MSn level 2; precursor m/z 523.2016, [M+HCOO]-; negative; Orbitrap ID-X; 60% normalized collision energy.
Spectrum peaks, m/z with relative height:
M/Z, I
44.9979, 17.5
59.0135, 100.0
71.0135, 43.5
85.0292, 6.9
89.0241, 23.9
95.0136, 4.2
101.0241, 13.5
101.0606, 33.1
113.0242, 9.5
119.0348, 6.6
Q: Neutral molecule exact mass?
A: 478.2050
Q: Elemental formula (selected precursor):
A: C22H35O14-
Q: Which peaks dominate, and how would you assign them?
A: 113.0242 C5H5O3-; 101.0606 C5H9O2-; 101.0241 C4H5O3-; 89.0241 C3H5O3-; 85.0292 C4H5O2-; 71.0135 C3H3O2-; 59.0135 C2H3O2-; 44.9979 CHO2-
Q: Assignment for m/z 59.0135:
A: C2H3O2-
Q: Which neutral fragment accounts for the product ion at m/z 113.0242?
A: C17H30O11
Q: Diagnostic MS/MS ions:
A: 113.0242 = hexuronic-acid or hexose ring fragment, 59.0135 = acetate or sugar cross-ring ion
Q: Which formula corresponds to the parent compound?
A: C21H34O12
Q: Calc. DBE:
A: 5
Q: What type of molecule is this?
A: Prenol lipids / Terpene glycosides
Q: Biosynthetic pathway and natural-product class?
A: Terpenoids / Monoterpenoids / Iridoids monoterpenoids
Q: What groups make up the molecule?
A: ester; alcohol; glycoside
Q: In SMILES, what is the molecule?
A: CC(C)CC(=O)OC1OC=C(COC2OC(CO)C(O)C(O)C2O)C2CC(O)C(O)(CO)C12
Q: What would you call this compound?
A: Kanokoside B
